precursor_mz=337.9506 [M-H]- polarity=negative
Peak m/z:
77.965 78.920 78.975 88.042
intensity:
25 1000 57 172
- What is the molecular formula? C10H11BrFNO4S
- Can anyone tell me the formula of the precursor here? C10H10BrFNO4S-
- Present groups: carboxylic acid, sulfonamide, benzene ring, aryl fluoride, aryl bromide
- Top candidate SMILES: CC(NS(=O)(=O)Cc1cc(F)ccc1Br)C(=O)O
- Instrument: Bruker timsTOF Pro 2
- Which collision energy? 60 eV
- CCS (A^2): 159.1
